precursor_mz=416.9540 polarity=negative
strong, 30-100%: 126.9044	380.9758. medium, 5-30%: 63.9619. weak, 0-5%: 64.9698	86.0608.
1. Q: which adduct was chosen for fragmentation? [M+Cl]-
2. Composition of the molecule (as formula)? C11H15IN2O3S
3. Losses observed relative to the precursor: ClH (hydrogen chloride) to 380.9758
4. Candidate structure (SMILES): O=S(=O)(NCc1cccc(I)c1)N1CCOCC1
5. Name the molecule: N-[(3-iodophenyl)methyl]morpholine-4-sulfonamide
6. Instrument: Orbitrap ID-X, MSn scans merged into one pseudo-MS2
7. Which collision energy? merged NCE 15/20/40/60
